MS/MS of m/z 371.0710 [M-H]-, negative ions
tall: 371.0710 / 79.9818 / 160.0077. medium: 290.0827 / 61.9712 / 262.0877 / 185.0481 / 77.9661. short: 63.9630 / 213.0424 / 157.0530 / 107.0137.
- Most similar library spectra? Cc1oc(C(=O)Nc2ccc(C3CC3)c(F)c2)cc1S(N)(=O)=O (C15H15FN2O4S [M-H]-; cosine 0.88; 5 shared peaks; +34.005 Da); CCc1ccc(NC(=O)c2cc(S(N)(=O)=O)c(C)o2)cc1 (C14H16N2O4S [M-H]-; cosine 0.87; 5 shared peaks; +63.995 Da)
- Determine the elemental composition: C18H16N2O5S
- Predicted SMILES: c1(C(=O)Nc2ccc(Oc3ccccc3)cc2)cc(S(N)(=O)=O)c(C)o1
- Instrument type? Bruker timsTOF Pro 2
- Which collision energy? 20/40/60 eV combined
- Collision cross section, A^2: 203.3
